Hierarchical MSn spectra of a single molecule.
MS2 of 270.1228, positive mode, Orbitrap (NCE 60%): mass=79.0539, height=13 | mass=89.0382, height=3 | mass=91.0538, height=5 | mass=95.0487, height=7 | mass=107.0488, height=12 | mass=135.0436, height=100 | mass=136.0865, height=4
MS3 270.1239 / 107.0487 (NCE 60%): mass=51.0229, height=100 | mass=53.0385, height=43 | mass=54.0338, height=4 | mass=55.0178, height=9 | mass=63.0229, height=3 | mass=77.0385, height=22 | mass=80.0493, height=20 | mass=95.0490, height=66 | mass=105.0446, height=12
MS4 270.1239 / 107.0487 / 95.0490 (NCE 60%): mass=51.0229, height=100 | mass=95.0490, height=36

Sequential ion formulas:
C15H16N3O2+, minus C8H9N3O gives C7H7O+, minus C gives C6H7O+
So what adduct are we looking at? [M+H]+. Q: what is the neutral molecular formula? C15H15N3O2. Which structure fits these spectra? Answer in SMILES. O=C(O)c1cccc(CNc2ncnc3c2CCC3)c1.
